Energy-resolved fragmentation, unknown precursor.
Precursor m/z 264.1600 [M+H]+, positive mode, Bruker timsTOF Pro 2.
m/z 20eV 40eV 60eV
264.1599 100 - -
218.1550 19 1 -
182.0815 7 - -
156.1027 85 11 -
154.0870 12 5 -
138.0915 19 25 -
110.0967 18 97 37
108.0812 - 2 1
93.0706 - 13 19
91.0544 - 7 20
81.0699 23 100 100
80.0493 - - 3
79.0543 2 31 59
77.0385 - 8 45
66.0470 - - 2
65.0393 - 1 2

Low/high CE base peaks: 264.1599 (C15H22NO3+) / 81.0699 (C6H9+).
Fragment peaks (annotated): 218.1550 C14H20NO+, 156.1027 C8H14NO2+, 154.0870 C8H12NO2+, 138.0915 C8H12NO+, 110.0967 C7H12N+, 93.0706 C7H9+, 91.0544 C7H7+, 81.0699 C6H9+
Candidate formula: C15H21NO3
Resolved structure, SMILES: O=C(C1CC2CC2C1)N1CC2CCCC2(C(=O)O)C1
Record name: (3aRS,6aRS)-2-[(1R,3r,5S)-bicyclo[3.1.0]hexane-3-carbonyl]-octahydrocyclopenta[c]pyrrole-3a-carboxylic acid
